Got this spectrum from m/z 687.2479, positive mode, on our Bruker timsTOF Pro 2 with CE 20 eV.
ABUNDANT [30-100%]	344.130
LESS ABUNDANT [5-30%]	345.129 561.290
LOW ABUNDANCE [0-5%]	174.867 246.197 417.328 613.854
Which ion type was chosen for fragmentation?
[2M+H]+
Which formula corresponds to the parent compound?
C17H18ClN5O
Unsaturation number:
11
